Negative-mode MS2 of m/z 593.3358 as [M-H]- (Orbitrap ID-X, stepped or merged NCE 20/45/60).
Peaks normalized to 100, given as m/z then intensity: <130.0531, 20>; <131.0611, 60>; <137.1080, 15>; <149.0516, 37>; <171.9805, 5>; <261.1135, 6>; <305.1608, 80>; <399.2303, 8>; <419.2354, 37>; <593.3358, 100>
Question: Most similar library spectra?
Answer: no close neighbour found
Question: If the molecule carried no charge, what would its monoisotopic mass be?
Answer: 594.3442
Question: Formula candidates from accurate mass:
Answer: C31H43FN8O3 (-1.9 ppm), C23H52F2N6O5S2 (+3.7 ppm), C30H48ClFN6O3 (-5.0 ppm); 153 CHNOPSFCl formulas within 5 ppm
Question: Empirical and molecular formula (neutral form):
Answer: C31H43FN8O3
Question: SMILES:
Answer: NCCOCCOCCNC(=O)Cc1ccc(Nc2nc(NCc3ccc(F)cc3)nc(NCC3CCCCC3)n2)cc1
Question: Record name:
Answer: AP-III-a4
